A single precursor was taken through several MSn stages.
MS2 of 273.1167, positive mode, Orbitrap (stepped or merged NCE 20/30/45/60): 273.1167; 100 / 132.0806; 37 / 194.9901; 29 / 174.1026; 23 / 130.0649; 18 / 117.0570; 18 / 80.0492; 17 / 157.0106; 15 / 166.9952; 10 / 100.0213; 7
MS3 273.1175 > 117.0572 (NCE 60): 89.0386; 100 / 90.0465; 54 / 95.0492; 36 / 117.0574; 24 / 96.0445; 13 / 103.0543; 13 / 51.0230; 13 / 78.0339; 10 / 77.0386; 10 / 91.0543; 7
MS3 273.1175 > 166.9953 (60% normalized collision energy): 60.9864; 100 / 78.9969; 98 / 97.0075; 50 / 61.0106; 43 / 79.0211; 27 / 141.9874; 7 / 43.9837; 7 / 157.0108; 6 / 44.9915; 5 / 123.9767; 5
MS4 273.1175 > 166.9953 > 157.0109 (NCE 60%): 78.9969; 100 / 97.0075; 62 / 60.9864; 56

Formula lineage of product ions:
C14H17N4S+ -(C6H10N3S)-> C8H7N+
- Adduct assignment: [M+H]+
- Best-fit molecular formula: C14H16N4S
- Top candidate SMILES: C1CC1c1nsc(N2CCCC2c2cccnc2)n1
